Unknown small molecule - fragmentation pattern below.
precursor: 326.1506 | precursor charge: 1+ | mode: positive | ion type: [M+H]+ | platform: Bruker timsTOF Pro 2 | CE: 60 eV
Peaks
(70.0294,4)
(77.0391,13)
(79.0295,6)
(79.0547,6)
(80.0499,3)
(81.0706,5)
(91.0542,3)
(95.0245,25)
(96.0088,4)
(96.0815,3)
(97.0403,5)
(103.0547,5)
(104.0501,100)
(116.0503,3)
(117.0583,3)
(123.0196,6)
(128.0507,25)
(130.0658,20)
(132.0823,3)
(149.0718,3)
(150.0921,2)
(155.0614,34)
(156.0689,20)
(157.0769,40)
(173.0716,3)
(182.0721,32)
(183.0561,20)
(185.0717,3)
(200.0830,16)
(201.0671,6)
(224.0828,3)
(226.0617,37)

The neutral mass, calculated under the [M+H]+ assumption, is 326.1506 - 1.0073 = 325.1433 Da.
With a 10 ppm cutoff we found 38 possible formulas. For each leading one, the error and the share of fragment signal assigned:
C18H19N3O3 +2.1 ppm, 99%
C12H20N7O2P +5.3 ppm, 89%
C11H16FN9O2 +6.8 ppm, 89%
Assigned: C18H19N3O3; ppm error +2.1; rings + double bonds 11.
Fragment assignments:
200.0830 C11H10N3O+, loss of C7H10O2
183.0561 C11H7N2O+, loss of C7H13NO2
182.0721 C11H8N3+, loss of C7H12O3
157.0769 C10H9N2+, loss of C8H11NO3
156.0689 C10H8N2+, loss of C8H12NO3
155.0614 C10H7N2+, loss of C8H13NO3
104.0501 C7H6N+, loss of C11H14N2O3
Product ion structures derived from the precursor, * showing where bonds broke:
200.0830 *NC(=O)c1cnc(-c2ccccc2)nc1
183.0561 *C(=O)c1cnc(-c2ccccc2)nc1
157.0769 *c1cnc(-c2ccccc2)nc1
156.0689 *c1cnc(-c2ccccc2)nc1
Spectrum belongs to rac-(1R,2S)-2-(2-phenylpyrimidine-5-amido)cyclohexane-1-carboxylic acid (C18H19N3O3); structure given as O=C(NC1CCCCC1C(=O)O)c1cnc(-c2ccccc2)nc1.
